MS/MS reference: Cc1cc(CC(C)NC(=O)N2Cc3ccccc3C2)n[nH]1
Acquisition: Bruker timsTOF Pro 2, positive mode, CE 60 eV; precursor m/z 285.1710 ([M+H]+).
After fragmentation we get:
77.0392	17
83.0607	13
91.0547	100
93.0703	42
95.0609	81
117.0581	26
118.0660	24
119.0499	15
120.0816	50
123.0926	40
128.0504	6
146.0609	17
